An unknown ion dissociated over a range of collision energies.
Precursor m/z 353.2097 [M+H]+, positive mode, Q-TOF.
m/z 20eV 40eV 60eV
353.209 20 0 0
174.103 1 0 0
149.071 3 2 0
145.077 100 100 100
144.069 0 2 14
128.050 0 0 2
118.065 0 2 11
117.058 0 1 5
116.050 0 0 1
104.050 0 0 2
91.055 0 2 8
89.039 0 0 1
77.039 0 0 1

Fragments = 145.077 C9H9N2+, 144.069 C9H8N2+, 118.065 C8H8N+
Formula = C19H24N6O
Smiles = CN1C(=O)CC(CNCc2ccc3c(c2)ncn3C)C1c1nccn1C
